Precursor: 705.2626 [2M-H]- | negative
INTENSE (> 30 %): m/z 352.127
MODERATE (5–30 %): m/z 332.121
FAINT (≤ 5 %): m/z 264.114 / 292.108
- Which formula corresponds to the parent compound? C17H18F3N3O2
- Key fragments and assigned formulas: 352.127 C17H17F3N3O2-, 332.121 C17H16F2N3O2-
- SMILES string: O=C(c1cccc(CO)c1)N1CCCC(c2ncc(C(F)(F)F)[nH]2)C1
- Compound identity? (3-{3-[5-(trifluoromethyl)-1H-imidazol-2-yl]piperidine-1-carbonyl}phenyl)methanol
- Which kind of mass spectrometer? Bruker timsTOF Pro 2
- Collision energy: 60 eV
- CCS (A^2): 243.2
